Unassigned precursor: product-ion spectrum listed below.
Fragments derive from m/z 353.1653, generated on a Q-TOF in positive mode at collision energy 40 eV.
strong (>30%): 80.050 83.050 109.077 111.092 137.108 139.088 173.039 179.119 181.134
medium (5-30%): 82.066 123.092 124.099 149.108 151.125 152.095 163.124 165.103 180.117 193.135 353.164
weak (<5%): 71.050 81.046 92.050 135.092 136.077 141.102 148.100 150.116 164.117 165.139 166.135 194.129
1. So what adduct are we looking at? [M+H]+
2. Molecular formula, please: C16H24N4O3S
3. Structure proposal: Cc1nn(C)c(C)c1C1OCCC1CNS(=O)(=O)CC1(C#N)CC1
